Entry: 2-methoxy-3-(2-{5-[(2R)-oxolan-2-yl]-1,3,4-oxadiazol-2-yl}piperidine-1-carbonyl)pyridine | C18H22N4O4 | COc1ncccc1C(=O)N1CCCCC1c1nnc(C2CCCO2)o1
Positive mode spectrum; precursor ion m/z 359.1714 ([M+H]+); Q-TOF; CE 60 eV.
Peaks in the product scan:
x=78.034 y=51
x=80.050 y=17
x=84.081 y=3
x=106.029 y=12
x=108.045 y=12
x=122.024 y=3
x=136.040 y=100
